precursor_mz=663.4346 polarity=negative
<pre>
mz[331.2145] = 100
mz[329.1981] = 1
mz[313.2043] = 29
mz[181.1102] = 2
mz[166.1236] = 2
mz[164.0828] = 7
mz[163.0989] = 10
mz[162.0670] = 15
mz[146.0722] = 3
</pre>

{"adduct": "[2M-H]-", "formula": "C18H28N4O2", "fragments": "331.2145 C18H27N4O2-, 313.2043 C18H25N4O-, 164.0828 C8H10N3O-, 163.0989 C8H11N4-, 162.0670 C8H8N3O-", "smiles": "CC1(C)CCC(=CC(=O)NCC2CC(c3nnc[nH]3)CC2O)CC1", "name": "2-(4,4-dimethylcyclohexylidene)-N-{[(1S,2S,4R)-2-hydroxy-4-(4H-1,2,4-triazol-3-yl)cyclopentyl]methyl}acetamide", "instrument": "Bruker timsTOF Pro 2", "collision_energy": "60 eV", "ccs": "257.3"}
